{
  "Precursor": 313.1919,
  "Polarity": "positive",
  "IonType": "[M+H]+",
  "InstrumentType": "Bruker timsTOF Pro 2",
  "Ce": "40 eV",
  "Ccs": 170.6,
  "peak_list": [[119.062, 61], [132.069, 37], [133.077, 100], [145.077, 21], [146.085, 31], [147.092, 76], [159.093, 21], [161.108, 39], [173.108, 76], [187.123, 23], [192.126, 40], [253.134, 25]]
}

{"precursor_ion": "C19H25N2O2+", "fragments": "192.126 C11H16N2O+, 173.108 C11H13N2+, 161.108 C10H13N2+, 147.092 C9H11N2+, 146.085 C9H10N2+, 133.077 C8H9N2+, 132.069 C8H8N2+, 119.062 C7H7N2+", "formula": "C19H24N2O2", "rdbe": "9", "groups": "alcohol, aniline nitrogen, benzene ring, piperidine", "smiles": "OC1CCN(c2ccccc2NCCOc2ccccc2)CC1"}
